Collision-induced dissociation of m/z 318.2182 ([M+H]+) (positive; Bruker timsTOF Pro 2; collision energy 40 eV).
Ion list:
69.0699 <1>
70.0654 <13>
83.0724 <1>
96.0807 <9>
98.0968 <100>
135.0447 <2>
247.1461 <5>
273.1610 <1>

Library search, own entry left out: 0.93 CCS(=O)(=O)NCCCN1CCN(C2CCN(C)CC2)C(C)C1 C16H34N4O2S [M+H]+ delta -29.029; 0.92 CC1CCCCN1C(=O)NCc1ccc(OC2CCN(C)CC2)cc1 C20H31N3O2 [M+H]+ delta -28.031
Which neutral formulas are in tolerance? C15H28FN3O3 (-1.7 ppm), C18H27N3O2 (+1.9 ppm), C16H32NO3P (-3.3 ppm), C15H31N3O2S (-8.7 ppm); 12 CHNOPSFCl formulas within 10 ppm
Give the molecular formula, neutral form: C18H27N3O2
MS2 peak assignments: 98.0968 C6H12N+, 96.0807 C6H10N+, 70.0654 C4H8N+
Precursor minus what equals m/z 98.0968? C12H16N2O2
Groups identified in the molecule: amide, alcohol, tertiary amine, benzene ring, piperidine, pyrrolidine
Write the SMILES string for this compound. CN1CCC(N2CCC(NC(=O)c3cccc(CO)c3)C2)CC1
